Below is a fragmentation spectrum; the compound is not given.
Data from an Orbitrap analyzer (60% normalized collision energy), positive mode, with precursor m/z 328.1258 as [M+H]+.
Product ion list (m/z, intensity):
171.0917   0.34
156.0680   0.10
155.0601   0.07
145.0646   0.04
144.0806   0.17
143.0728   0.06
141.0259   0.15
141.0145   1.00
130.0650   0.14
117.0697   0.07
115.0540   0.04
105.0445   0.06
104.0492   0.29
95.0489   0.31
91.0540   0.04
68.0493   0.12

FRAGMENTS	171.0917 C11H11N2+, 156.0680 C10H8N2+, 141.0145 C7H3F2O+
FORMULA	C18H15F2N3O
GROUPS	amide; benzene ring; pyrazole; aryl fluoride
SMILES	O=C(NCCc1cnn(-c2ccccc2)c1)c1cccc(F)c1F
